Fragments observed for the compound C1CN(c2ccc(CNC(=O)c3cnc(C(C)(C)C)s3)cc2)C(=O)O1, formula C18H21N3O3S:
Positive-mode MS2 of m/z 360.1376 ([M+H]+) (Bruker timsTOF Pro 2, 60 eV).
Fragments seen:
# Peak m/z|height
77.039|5
79.055|7
86.006|5
89.039|8
90.047|36
105.070|15
117.058|17
132.081|100
